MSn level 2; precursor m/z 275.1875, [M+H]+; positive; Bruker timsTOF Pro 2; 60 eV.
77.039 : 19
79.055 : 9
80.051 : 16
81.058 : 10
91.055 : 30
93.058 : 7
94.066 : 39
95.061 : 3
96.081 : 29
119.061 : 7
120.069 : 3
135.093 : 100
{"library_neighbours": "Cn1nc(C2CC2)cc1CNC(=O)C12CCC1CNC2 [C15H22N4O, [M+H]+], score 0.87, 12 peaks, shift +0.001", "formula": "C15H22N4O", "precursor_ion": "C15H23N4O+", "smiles": "Cn1nc(CNC(=O)C23CCC2CNC3)cc1C1CC1"}
